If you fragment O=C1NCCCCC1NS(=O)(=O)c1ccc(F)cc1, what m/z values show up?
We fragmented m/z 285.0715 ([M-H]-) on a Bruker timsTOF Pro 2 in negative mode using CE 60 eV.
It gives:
> 30 %: 95.030 [C6H4F-] 110.041
5–30 %: 79.980 [H2NO2S-] 158.992 [C6H4FO2S-] 174.002
≤ 5 %: 63.962 [O2S-]
